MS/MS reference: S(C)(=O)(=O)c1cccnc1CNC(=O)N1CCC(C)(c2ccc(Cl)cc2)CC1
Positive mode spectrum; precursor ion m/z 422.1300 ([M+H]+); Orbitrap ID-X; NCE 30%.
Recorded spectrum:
(170.0272, 6)
(210.1045, 69)
(213.0329, 100)
(236.0838, 7)
